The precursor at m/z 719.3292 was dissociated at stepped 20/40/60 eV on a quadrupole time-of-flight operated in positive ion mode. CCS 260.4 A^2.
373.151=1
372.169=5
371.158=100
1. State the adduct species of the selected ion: [2M+Na]+
2. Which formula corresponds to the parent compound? C18H24N2O5
3. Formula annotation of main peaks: 371.158 C18H24N2NaO5+
